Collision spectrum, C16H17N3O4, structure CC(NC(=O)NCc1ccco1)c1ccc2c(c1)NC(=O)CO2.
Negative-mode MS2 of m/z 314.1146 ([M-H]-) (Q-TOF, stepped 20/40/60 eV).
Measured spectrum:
{96.0459, 0.19}
{119.0507, 0.08}
{144.0459, 0.26}
{146.0613, 0.51}
{148.0401, 0.03}
{163.0880, 0.23}
{174.0567, 0.33}
{191.0831, 0.47}
{217.0618, 0.07}
{314.1147, 1.00}
CCS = 173.6
